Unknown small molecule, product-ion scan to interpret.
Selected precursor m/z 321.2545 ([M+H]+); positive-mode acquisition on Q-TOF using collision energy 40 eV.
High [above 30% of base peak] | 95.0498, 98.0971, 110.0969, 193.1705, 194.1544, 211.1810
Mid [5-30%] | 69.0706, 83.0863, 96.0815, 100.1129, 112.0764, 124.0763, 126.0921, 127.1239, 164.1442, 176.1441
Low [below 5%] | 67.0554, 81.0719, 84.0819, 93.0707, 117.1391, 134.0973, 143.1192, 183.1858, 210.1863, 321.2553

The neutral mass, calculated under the [M+H]+ assumption, is 321.2545 - 1.0073 = 320.2472 Da.
Candidate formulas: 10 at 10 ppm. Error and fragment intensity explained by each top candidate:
C12H32N8S +0.5 ppm, 59%
C19H32N2O2 +2.6 ppm, 100%
C12H29FN8O +7.5 ppm, 62%
C14H30F2N6 -8.7 ppm, 59%
Selected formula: C19H32N2O2 (error +2.6 ppm, RDBE 5).
Interpretation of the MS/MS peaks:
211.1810 C12H23N2O+, loss of C7H10O
194.1544 C12H20NO+, loss of C7H13NO
193.1705 C12H21N2+, loss of C7H12O2
95.0498 C6H7O+, loss of C13H26N2O
83.0863 C6H11+, loss of C13H22N2O2
Suggested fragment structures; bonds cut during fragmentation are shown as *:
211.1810 *N1CCCCCCNC(=O)C2CCCC21
83.0863 *C(C)CC(=C)C
Hence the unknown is C=C(C)CC(C)C(=O)N1CCCCCCNC(=O)C2CCCC21, corresponding to C19H32N2O2.
